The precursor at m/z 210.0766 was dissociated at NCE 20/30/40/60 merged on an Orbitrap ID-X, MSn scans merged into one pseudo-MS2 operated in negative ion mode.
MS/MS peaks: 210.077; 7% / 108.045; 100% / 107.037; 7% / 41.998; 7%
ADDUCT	[M-H]-
FORMULA	C10H13NO4
GROUPS	carboxylic acid; alcohol; pyridine
SMILES	O=C(O)C(C)(O)Cn1c(C)cccc1=O
